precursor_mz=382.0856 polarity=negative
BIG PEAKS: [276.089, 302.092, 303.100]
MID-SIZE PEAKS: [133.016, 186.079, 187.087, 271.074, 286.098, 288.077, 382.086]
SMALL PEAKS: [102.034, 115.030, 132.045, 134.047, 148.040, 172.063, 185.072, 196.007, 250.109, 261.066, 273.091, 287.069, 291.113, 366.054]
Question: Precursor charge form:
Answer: [M-H]-
Question: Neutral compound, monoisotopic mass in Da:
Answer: 383.0940
Question: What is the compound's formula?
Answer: C19H17N3O4S
Question: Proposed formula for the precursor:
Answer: C19H16N3O4S-
Question: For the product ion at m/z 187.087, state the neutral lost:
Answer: C8H5NO3S
Question: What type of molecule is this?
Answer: Organoheterocyclic compounds > Quinolines and derivatives > Quinolones and derivatives
Question: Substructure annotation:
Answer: methoxy; aniline nitrogen; nitrile; sulfonamide; benzene ring; pyridine
Question: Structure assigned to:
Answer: NI-57
Question: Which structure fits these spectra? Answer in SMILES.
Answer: O=S(=O)(Nc1ccc2c(c1)cc(C)c(=O)n2C)c1ccc(C#N)cc1OC
Question: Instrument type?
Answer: Orbitrap ID-X
Question: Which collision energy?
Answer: NCE 45%
